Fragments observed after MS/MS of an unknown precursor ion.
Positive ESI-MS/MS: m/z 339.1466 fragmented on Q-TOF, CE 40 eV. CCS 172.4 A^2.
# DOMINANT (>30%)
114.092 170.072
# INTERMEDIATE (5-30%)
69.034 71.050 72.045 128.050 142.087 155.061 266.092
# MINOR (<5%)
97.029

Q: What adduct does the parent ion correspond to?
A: [M+H]+
Q: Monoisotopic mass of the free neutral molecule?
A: 338.1379
Q: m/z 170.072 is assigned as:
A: C10H8N3+
Q: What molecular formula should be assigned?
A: C18H18N4O3
Q: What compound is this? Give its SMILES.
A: CN(C)C(=O)C1CCC(c2nc(-c3nccc4ccccc34)no2)O1
